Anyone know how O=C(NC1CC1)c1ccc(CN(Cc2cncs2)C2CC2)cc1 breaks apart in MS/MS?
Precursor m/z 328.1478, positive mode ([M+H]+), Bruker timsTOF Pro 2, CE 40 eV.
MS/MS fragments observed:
MZ: 90.0471, 91.0546, 98.0066, 112.0221, 117.0610, 118.0419, 127.0545, 128.0626, 129.0703, 130.0690, 131.0740, 144.0813, 145.0891, 146.0965, 153.0485, 174.0918
rel_int: 146, 96, 877, 81, 156, 426, 78, 197, 792, 166, 201, 123, 999, 636, 107, 284
ion: C7H6+, C7H7+, C4H4NS+, C5H6NS+, -, -, C10H7+, C10H8+, C10H9+, -, C9H9N+, C10H10N+, C10H11N+, C10H12N+, C7H9N2S+, C11H12NO+
